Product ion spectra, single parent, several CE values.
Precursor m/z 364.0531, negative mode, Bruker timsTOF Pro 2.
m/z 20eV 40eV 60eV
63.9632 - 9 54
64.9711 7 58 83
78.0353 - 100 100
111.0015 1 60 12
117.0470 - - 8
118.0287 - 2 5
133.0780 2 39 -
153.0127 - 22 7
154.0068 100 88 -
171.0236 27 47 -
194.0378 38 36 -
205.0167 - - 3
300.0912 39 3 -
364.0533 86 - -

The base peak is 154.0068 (C7H5ClNO-) when the collision energy is low and 78.0353 (C5H4N-) when it is high.
{"adduct": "[M-H]-", "formula": "C16H16ClN3O3S", "smiles": "O=C(c1cccc(Cl)c1)N1CC(S(=O)(=O)NCc2cccnc2)C1", "name": "1-(3-chlorobenzoyl)-N-[(pyridin-3-yl)methyl]azetidine-3-sulfonamide"}
